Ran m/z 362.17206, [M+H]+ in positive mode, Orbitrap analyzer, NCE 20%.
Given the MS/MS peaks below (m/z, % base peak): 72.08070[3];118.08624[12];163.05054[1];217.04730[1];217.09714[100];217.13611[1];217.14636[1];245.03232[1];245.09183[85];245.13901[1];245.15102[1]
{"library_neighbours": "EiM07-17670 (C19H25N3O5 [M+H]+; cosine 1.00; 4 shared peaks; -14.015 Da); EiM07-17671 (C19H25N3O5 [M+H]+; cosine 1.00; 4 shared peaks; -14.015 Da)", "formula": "C18H23N3O5", "smiles": "CC(C)C(NC(=O)C(C(C)C)n1c(=O)[nH]c2ccccc2c1=O)C(=O)O"}
